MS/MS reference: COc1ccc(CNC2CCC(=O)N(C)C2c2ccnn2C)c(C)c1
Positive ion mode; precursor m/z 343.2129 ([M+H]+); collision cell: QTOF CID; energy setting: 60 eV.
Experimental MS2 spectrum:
m/z,height,assignment
135.0800,1.000,C9H11O+
79.0546,0.302,C6H7+
91.0551,0.252,C7H7+
105.0677,0.127,
103.0537,0.084,C8H7+
154.0763,0.083,
65.0408,0.074,
93.0654,0.051,
103.0607,0.049,
Collision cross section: 272.4
